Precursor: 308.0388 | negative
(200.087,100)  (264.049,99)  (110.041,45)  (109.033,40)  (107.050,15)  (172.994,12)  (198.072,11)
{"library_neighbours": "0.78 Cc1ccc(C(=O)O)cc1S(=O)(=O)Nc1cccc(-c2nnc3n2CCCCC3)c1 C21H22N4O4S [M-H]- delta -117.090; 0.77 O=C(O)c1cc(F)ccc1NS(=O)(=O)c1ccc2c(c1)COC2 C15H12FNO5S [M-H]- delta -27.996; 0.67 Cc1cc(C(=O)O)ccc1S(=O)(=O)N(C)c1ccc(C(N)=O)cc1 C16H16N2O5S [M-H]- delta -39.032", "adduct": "[M-H]-", "formula": "C14H12FNO4S", "fragments": "264.049 C13H11FNO2S-; 110.041 C6H5FN-", "neutral_losses": "CO2 (carbon dioxide) to 264.049", "smiles": "Cc1cccc(S(=O)(=O)Nc2ccc(C(=O)O)c(F)c2)c1", "instrument": "Orbitrap ID-X", "collision_energy": "NCE 45"}
